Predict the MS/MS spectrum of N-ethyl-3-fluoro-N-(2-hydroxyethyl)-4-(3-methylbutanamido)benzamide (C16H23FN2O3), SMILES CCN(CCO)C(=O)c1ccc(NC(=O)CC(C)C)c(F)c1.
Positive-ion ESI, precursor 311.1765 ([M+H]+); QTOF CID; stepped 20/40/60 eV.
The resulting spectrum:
- 72.081: 4
- 83.029: 3
- 90.034: 9
- 110.041: 24
- 138.036: 100
- 222.093: 43
- 266.119: 3
- 311.177: 15
Ion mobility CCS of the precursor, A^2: 182.0
